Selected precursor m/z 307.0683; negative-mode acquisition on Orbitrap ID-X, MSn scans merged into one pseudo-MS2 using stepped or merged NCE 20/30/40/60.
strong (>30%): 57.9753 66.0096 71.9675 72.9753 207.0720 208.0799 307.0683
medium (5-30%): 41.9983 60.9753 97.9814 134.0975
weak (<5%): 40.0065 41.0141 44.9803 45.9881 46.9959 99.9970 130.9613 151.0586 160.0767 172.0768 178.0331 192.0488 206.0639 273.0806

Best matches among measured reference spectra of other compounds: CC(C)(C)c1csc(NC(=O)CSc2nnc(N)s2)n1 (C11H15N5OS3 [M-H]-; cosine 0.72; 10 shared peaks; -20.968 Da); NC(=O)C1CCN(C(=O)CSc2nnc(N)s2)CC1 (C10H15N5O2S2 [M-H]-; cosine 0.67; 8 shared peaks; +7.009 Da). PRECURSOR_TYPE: [M-H]-. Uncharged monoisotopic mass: 308.0766. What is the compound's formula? C13H16N4OS2. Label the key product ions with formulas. 208.0799 C11H14NOS-; 134.0975 C9H12N-; 99.9970 C2H2N3S-; 97.9814 C2N3S-; 72.9753 C2HOS-; 71.9675 C2OS-; 57.9753 CNS-; 41.9983 CNO-. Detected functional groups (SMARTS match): amide, thioether, benzene ring. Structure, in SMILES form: CCc1cccc(C)c1NC(=O)CSc1nnc(N)s1.
